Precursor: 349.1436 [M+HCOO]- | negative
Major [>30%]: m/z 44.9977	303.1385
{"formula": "C13H24N2O4S", "fragments": "303.1385 C13H23N2O4S-", "neutral_losses": "CH2O2 (formic acid from the adduct) to 303.1385", "smiles": "CC1CC(C(=O)NC2CCCN(S(C)(=O)=O)C2)CCO1", "instrument": "Orbitrap ID-X", "collision_energy": "NCE 20"}
